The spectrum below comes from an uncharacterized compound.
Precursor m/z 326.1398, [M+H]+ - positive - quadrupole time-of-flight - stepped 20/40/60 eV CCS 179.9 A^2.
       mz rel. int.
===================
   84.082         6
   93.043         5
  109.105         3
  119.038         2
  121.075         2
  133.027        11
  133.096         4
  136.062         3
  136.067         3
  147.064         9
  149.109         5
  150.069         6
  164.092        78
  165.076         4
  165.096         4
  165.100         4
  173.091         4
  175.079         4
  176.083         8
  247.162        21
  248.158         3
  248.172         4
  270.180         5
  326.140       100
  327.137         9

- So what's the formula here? C12H19N7O2S
- Predicted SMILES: CCn1cnc2c(NC3CCN(S(N)(=O)=O)CC3)ncnc21
- Identify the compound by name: 4-[(9-ethyl-9H-purin-6-yl)amino]piperidine-1-sulfonamide
